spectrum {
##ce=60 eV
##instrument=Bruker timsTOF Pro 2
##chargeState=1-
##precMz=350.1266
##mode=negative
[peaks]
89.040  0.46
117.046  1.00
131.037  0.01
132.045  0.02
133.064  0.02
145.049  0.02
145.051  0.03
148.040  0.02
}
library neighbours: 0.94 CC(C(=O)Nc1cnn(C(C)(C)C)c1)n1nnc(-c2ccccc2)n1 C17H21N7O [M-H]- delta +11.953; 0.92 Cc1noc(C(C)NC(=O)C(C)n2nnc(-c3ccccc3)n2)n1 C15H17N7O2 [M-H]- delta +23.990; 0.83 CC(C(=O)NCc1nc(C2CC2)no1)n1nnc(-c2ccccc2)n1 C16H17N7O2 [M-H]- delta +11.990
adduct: [M-H]-
neutral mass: 351.1331
formula: C18H17N5O3
fragments: 145.051 C7H5N4-, 89.040 C7H5-
groups: amide, benzene ring
smiles: Cc1cc2c(cc1NC(=O)C(C)n1nnc(-c3ccccc3)n1)OCO2
